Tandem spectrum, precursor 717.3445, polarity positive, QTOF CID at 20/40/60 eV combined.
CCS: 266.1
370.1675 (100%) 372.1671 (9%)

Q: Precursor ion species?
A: [2M+Na]+
Q: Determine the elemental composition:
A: C17H25N5OS
